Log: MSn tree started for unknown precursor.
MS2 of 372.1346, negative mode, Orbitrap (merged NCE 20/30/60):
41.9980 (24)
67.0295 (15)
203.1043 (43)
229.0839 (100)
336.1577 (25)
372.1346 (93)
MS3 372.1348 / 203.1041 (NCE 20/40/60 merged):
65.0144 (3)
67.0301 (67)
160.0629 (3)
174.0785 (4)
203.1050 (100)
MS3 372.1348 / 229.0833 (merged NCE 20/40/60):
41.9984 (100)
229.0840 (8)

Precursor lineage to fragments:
C17H19ClN7O-, minus C8H8ClNO gives C9H11N6-
C17H19ClN7O-, minus C7H10ClN gives C10H9N6O-
{"adduct": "[M+Cl]-", "formula": "C17H19N7O", "smiles": "Cc1ccc(NC(=O)NCCNc2ccc(-n3cccn3)nn2)cc1"}
